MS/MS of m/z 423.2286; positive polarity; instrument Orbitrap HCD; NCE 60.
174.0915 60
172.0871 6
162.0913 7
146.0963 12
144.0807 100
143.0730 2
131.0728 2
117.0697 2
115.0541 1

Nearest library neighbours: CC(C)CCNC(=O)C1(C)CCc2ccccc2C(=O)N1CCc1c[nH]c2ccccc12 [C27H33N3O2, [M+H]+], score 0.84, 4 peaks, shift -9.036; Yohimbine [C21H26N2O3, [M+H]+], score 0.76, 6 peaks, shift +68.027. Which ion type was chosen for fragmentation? [M+H]+. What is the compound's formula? C25H30N2O4. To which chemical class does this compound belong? Phenylpiperidines. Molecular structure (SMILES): CCOC1CCN(Cc2c(OC)cc(C)c3[nH]ccc23)C(c2ccc(C(=O)O)cc2)C1. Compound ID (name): Iptacopan.
